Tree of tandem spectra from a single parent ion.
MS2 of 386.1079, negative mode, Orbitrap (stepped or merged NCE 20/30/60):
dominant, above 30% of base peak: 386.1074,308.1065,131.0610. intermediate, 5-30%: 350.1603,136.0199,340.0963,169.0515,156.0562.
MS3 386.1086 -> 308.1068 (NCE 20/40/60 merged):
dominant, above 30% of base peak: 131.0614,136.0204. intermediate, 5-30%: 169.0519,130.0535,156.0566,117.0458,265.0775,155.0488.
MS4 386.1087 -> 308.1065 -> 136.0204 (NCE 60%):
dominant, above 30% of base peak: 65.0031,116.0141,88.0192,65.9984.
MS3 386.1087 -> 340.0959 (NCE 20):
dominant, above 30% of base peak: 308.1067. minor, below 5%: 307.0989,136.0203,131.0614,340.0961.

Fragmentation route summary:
C18H17FN5O2S- -(CH4NOS)-> C17H13FN4O-
- What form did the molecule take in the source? [M-H]-
- Which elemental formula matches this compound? C18H18FN5O2S
- Library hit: Atuveciclib
- Translate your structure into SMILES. c1ccc(Nc2ncnc(-c3ccc(F)cc3OC)n2)cc1CS(C)(=N)=O
